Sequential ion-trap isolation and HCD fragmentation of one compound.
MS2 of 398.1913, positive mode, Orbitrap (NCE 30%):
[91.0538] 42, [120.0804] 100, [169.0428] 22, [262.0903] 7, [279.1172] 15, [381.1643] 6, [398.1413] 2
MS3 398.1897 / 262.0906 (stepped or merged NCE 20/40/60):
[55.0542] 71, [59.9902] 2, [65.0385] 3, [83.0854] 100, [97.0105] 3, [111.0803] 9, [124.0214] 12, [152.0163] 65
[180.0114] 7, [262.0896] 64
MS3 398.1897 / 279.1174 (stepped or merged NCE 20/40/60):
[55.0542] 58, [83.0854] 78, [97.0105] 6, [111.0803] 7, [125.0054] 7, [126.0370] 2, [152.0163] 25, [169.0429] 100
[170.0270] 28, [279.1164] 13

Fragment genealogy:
C22H28N3O2S+, minus C8H12N2 gives C14H16NO2S+
Determine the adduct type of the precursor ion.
[M+H]+
Predicted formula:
C22H27N3O2S
Which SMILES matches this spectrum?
NC(=O)c1c(NC(=O)C2CCCCC2)sc2c1CCN(Cc1ccccc1)C2
